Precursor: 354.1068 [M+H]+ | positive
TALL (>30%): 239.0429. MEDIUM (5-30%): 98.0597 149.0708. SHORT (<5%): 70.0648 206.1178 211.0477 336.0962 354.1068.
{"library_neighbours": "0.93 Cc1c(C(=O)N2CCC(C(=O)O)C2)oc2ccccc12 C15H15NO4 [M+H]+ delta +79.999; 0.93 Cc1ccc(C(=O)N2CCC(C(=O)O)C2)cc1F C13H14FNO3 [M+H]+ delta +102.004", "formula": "C16H14F3N3O3", "fragments": "239.0429 C11H6F3N2O+, 98.0597 C5H8NO+, 70.0648 C4H8N+", "diagnostic_ions": "70.0648 = pyrrolinium (proline/pyrrolidine immonium)", "groups": "carboxylic acid, amide, benzene ring, pyrrolidine, pyrazole, trifluoromethyl", "smiles": "O=C(O)C1CCN(C(=O)c2cccc(-n3ccc(C(F)(F)F)n3)c2)C1", "instrument": "Orbitrap ID-X", "collision_energy": "NCE 30%"}
